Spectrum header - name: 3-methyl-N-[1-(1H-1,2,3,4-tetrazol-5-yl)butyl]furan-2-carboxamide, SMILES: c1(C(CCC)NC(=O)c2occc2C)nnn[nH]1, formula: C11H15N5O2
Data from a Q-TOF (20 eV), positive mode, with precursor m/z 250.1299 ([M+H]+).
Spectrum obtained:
250.130=7 [C11H16N5O2+] / 180.101=3 [C10H14NO2+] / 126.055=11 [C6H8NO2+] / 125.082=8 [C5H9N4+] / 109.029=100 [C6H5O2+]
Ion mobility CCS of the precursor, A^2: 155.7
